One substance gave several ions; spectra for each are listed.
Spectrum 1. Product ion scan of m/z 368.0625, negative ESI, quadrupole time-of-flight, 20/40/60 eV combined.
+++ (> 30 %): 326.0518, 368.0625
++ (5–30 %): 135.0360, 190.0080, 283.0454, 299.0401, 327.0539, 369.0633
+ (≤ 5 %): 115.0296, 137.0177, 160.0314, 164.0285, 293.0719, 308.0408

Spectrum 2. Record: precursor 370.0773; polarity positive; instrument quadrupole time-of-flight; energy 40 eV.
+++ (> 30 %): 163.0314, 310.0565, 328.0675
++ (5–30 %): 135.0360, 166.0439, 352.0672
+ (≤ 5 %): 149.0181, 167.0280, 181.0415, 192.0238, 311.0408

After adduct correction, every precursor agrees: 369.0698 from 368.0625 as [M-H]-; 369.0700 from 370.0773 as [M+H]+.
{"formula": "C17H12FN5O2S", "fragments": "from the [M+H]+ precursor, 328.0675 C15H11FN5OS+, 310.0565 C15H9FN5S+, 166.0439 C7H8N3S+, 163.0314 C8H7N2S+, 135.0360 C7H4FN2+", "smiles": "CC(=O)Nc1nc2ccc(NC(=O)c3cc(F)cc4[nH]cnc34)cc2s1"}
